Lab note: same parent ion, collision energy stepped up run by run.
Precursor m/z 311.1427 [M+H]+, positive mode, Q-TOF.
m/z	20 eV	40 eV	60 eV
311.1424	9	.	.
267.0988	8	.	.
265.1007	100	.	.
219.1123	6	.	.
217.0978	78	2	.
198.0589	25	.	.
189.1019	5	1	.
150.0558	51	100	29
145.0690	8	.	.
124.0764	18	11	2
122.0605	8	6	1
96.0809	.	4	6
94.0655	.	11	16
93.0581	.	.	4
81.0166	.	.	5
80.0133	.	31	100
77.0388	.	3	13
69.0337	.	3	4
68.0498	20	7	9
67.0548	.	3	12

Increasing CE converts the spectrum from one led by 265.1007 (C13H17N2O2S+) to one led by 80.0133 (C4H2NO+).
fragments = 265.1007 C13H17N2O2S+, 217.0978 C12H13N2O2+, 150.0558 C8H8NO2+, 124.0764 C7H10NO+, 94.0655 C6H8N+, 80.0133 C4H2NO+, 77.0388 C6H5+, 68.0498 C4H6N+
formula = C15H22N2O3S
name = rac-N-[(1R,2S,3R)-3-ethoxy-2-(methylsulfanyl)cyclobutyl]-4,5,6,7-tetrahydro-2,1-benzoxazole-3-carboxamide
smiles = CCOC1CC(NC(=O)c2onc3c2CCCC3)C1SC
